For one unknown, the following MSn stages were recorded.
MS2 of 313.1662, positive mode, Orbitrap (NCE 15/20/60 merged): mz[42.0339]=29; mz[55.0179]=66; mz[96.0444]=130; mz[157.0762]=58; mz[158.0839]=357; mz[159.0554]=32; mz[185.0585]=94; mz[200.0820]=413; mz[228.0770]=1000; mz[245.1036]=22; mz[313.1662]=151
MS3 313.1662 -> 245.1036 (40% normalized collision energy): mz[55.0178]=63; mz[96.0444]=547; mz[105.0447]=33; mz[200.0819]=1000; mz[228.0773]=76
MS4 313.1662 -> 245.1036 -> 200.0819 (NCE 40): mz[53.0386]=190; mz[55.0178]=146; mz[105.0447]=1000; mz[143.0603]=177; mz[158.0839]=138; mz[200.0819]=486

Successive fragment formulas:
C17H21N4O2+ -(C5H8)-> C12H13N4O2+ -(CH3NO)-> C11H10N3O+
{"adduct": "[M+H]+", "formula": "C17H20N4O2", "smiles": "Cc1nc(-c2cccnc2)[nH]c(=O)c1CC(=O)NC(C)C1CC1"}
